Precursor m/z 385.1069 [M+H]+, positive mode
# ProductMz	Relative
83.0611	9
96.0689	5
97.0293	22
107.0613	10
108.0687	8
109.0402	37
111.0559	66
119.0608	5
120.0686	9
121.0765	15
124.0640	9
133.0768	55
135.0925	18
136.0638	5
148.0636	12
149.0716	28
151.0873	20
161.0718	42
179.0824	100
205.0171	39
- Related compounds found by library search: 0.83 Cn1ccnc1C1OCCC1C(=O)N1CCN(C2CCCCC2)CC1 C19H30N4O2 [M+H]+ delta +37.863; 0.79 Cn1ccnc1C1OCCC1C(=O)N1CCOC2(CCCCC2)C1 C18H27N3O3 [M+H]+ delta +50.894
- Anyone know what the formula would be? C19H17ClN4O3
- Translate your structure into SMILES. Cc1cc(Cl)cc2cc(-c3noc(C4CCOC4c4nccn4C)n3)oc12
- Instrument: Bruker timsTOF Pro 2
- Collision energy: 40 eV
- Collision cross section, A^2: 193.4
